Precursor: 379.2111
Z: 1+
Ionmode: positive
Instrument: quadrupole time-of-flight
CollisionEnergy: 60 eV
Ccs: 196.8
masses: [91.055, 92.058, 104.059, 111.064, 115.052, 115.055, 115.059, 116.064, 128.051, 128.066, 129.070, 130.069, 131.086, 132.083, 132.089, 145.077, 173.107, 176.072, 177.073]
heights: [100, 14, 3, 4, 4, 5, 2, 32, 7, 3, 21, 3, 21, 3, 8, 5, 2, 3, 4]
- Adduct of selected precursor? [M+Na]+
- What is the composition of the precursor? C20H28N4NaO2+
- Determine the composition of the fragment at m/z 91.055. C7H7+
- Which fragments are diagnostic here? 91.055 = benzyl/tropylium
- Molecular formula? C20H28N4O2
- Groups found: urea, benzene ring
- Structure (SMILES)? CC(C)(C)c1nc(C(C)(C)NC(=O)NC(c2ccccc2)C2CC2)no1
- Putative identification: 3-[2-(5-tert-butyl-1,2,4-oxadiazol-3-yl)propan-2-yl]-1-[cyclopropyl(phenyl)methyl]urea
